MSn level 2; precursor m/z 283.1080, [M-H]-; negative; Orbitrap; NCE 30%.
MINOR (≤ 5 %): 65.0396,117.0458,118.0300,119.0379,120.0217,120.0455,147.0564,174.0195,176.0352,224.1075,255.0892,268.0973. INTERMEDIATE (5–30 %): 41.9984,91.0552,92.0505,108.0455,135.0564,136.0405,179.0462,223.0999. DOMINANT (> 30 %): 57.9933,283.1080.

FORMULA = C16H16N2O3
SMILES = O=C(NO)c1cccc(C(=O)NCCc2ccccc2)c1
